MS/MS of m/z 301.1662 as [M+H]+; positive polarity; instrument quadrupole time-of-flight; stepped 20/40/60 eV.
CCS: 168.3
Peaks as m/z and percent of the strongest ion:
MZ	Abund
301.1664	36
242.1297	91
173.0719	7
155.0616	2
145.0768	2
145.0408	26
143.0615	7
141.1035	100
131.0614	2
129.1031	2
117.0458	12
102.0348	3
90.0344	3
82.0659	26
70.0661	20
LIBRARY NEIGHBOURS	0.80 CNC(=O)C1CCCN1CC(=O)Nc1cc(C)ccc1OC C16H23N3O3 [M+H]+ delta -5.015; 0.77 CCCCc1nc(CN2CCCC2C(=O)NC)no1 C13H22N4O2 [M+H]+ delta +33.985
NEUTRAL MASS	300.1586
FORMULA	C16H20N4O2
FRAGMENTS	242.1297 C14H16N3O+, 145.0408 C8H5N2O+, 141.1035 C7H13N2O+, 82.0659 C5H8N+, 70.0661 C4H8N+
SMILES	CNC(=O)C1CCCN1CCC(=O)Nc1ccccc1C#N
